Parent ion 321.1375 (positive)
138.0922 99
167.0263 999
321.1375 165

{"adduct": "[M+H]+", "formula": "C17H21ClN2O2", "precursor_ion": "C17H22ClN2O2+", "fragments": "167.0263 C9H8ClO+, 138.0922 C8H12NO+", "groups": "amide, benzene ring, aryl chloride", "smiles": "Cc1cc(Cl)c(C(=O)NC(C)Cc2c(C)noc2C)cc1C", "instrument": "Bruker timsTOF Pro 2", "collision_energy": "20 eV", "ccs": "175.0"}
